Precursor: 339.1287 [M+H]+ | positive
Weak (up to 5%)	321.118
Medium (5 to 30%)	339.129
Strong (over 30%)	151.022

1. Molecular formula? C18H18N4OS
2. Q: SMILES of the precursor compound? CCc1n[nH]c(-c2ccccc2NC(=O)c2ccccc2SC)n1
3. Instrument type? Bruker timsTOF Pro 2
4. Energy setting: 20 eV
5. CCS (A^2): 178.8
